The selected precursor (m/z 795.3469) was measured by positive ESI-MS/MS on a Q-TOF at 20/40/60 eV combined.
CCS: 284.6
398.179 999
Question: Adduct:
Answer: [2M+H]+
Question: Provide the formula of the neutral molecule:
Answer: C21H21F2N5O
